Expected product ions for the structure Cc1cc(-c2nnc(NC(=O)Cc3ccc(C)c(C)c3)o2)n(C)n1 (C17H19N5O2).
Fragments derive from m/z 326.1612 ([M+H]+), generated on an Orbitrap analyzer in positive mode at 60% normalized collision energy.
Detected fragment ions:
over 30%: m/z 108.0555, 119.0854 [C9H11+], 121.0634, 163.0614 [C7H7N4O+]
5 to 30%: m/z 83.0603 [C4H7N2+], 110.0713, 137.0821 [C6H9N4+], 180.0880 [C7H10N5O+]
